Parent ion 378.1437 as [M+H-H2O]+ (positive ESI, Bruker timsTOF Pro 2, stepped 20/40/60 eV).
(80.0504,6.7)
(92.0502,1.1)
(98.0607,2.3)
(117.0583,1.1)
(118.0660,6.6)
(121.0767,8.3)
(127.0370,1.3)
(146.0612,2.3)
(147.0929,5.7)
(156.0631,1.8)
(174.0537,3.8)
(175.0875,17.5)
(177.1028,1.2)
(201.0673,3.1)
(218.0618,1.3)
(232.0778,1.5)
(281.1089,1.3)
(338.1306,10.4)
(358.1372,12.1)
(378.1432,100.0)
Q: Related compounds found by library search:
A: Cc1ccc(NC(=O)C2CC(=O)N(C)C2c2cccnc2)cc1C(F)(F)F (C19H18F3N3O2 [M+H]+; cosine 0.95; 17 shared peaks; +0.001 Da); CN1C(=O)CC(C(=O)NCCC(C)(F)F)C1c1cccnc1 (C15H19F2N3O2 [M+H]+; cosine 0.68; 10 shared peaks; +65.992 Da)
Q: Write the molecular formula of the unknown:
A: C21H21N3O5
Q: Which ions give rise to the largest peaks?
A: 338.1306 C19H18N2O4+; 175.0875 C10H11N2O+; 121.0767 C7H9N2+
Q: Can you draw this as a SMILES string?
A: COC(=O)CNC(=O)c1ccc(NC(=O)c2ccc3c(c2)CCN3C(C)=O)cc1
